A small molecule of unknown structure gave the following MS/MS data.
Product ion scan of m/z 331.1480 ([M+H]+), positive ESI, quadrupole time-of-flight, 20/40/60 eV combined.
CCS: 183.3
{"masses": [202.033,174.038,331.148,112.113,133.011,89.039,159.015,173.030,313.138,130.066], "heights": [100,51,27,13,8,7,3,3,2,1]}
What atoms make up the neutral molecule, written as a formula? C18H22N2O2S
Give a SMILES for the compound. c1sc(C)nc1-c1ccc(C(=O)N2CCCCCC2CO)cc1
